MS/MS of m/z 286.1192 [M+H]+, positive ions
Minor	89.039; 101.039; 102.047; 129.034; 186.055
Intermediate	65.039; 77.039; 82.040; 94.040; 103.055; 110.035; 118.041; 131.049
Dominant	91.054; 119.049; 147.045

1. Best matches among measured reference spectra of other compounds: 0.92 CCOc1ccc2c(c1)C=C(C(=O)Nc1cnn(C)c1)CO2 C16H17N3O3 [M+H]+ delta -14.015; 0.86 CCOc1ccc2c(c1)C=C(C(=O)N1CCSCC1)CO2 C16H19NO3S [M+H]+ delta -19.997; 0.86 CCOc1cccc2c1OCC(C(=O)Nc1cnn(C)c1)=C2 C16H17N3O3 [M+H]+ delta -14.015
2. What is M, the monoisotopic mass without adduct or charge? 285.1113
3. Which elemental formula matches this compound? C15H15N3O3
4. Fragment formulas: 147.045 C9H7O2+, 119.049 C8H7O+, 118.041 C6H4N3+, 110.035 C4H4N3O+, 103.055 C8H7+, 91.054 C7H7+, 77.039 C6H5+, 65.039 C5H5+
5. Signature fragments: 91.054 = benzyl/tropylium, 77.039 = phenyl
6. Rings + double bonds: 10
7. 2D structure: CCOc1ccc2c(c1)C=C(C(=O)Nc1cn[nH]c1)CO2
8. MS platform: Bruker timsTOF Pro 2
9. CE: 60 eV
10. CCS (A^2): 184.3
